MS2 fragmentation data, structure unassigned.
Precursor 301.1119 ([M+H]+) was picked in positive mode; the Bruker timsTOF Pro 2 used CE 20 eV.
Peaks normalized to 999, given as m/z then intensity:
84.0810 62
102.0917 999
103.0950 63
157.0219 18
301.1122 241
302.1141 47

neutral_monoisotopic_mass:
300.1041
Main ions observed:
102.0917 C5H12NO+; 84.0810 C5H10N+
Formula:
C14H18ClFN2O2
Predicted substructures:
alcohol, urea, benzene ring, pyrrolidine, aryl fluoride, aryl chloride
Structural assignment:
CC(NC(=O)N1CCCC1CO)c1c(F)cccc1Cl
Q: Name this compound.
(2R)-N-[1-(2-chloro-6-fluorophenyl)ethyl]-2-(hydroxymethyl)pyrrolidine-1-carboxamide
